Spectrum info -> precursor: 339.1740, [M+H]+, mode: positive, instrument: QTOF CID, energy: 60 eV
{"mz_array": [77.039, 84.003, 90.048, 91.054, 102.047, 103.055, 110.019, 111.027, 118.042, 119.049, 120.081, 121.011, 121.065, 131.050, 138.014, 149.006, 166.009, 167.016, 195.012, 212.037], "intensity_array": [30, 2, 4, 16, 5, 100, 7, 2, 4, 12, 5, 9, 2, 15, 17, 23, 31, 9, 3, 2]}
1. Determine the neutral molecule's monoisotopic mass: 338.1664
2. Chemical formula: C17H26N2O3S
3. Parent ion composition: C17H27N2O3S+
4. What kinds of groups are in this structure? amide, sulfonamide, benzene ring
5. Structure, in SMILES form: Cc1cc(C)c(S(N)(=O)=O)cc1C(=O)N(CCC(C)C)C1CC1
